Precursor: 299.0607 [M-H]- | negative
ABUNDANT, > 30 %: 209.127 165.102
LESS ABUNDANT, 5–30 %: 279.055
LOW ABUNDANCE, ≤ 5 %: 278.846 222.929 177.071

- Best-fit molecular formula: C13H14ClFN2O3
- Putative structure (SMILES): NC(=O)C1(O)CCCN(C(=O)c2ccc(Cl)cc2F)C1
- Instrument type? Bruker timsTOF Pro 2
- Collision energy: 20 eV
- Collision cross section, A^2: 175.0
